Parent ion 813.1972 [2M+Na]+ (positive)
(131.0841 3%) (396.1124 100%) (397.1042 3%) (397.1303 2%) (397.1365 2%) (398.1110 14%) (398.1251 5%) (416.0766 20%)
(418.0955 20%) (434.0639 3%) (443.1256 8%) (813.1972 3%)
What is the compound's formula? C19H17N5O3S
IHD? 14
What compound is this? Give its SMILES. c1(C(=O)N2CCCC2c2ccccc2)nc2n(n1)-c1ccccc1S(=O)(=O)N2
Instrument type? Bruker timsTOF Pro 2
Energy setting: stepped 20/40/60 eV
CCS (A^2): 288.3
